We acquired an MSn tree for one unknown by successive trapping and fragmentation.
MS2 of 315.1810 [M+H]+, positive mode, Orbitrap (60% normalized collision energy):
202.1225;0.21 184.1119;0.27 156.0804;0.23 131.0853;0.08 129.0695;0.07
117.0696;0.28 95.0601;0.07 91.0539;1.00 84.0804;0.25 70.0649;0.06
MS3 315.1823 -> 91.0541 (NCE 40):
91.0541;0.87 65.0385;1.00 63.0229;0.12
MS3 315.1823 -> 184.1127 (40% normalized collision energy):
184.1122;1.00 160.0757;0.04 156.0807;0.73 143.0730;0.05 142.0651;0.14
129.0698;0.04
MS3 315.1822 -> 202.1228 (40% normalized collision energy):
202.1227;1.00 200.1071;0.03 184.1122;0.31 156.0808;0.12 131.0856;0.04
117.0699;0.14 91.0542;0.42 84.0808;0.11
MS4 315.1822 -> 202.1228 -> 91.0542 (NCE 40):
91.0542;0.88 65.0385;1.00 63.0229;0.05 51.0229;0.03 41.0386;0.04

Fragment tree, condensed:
C17H23N4O2+ -(C10H16N4O2)-> C7H7+
C17H23N4O2+ -(C4H9N3O2)-> C13H14N+
C17H23N4O2+ -(C4H7N3O)-> C13H16NO+ -(C6H9NO)-> C7H7+
Molecular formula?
C17H22N4O2
Tentative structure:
n1oc(CNC(=O)N2CCCCC2Cc2ccccc2)nc1C
